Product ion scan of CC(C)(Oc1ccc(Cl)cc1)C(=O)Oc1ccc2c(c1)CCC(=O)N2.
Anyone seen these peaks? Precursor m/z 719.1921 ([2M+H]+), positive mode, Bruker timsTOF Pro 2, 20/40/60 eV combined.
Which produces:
- 360.101:100 "C19H19ClNO4+"
- 232.098:3 "C13H14NO3+"
- 204.102:10 "C12H14NO2+"
- 162.056:10 "C9H8NO2+"
